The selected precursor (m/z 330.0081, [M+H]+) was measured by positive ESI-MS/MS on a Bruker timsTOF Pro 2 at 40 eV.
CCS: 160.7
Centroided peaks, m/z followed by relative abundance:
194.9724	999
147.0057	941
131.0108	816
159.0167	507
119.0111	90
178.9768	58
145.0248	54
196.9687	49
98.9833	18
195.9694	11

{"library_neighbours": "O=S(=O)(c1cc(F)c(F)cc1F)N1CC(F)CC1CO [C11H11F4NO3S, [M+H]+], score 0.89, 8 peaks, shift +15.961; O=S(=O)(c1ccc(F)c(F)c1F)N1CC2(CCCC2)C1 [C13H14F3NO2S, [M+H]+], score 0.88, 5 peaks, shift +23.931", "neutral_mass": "329.0003", "candidate_formulas": "C10H10F3NO4S2 (+1.5 ppm), C8H7F4N5OS2 (-6.1 ppm), C8H10ClFN3O6P (+8.7 ppm); 87 CHNOPSFCl formulas within 10 ppm", "formula": "C10H10F3NO4S2", "precursor_ion": "C10H11F3NO4S2+", "smiles": "CS(=O)(=O)C1CN(S(=O)(=O)c2ccc(F)c(F)c2F)C1"}
